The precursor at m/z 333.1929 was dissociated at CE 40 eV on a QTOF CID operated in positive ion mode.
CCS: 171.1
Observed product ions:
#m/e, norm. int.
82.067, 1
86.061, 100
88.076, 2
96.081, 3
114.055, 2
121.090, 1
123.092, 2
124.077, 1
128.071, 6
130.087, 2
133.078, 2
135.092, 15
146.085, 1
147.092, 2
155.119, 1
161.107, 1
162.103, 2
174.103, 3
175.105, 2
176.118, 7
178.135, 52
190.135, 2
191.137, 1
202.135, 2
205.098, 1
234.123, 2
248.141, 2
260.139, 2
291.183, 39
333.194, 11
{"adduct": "[M+H]+", "candidate_formulas": "C17H24N4O3 (+2.4 ppm), C17H24F4N2 (-5.8 ppm), C16H28O7 (+6.4 ppm), C14H25F5N2O (-9.3 ppm); 25 CHNOPSFCl formulas within 10 ppm", "formula": "C17H24N4O3", "fragments": "291.183 C15H23N4O2+, 178.135 C10H16N3+, 176.118 C10H14N3+, 135.092 C8H11N2+, 86.061 C4H8NO+", "rdbe": "8", "name": "1-{2-[4-(4-methylpyridin-3-yl)piperazine-1-carbonyl]morpholin-4-yl}ethan-1-one", "smiles": "CC(=O)N1CCOC(C(=O)N2CCN(c3cnccc3C)CC2)C1"}
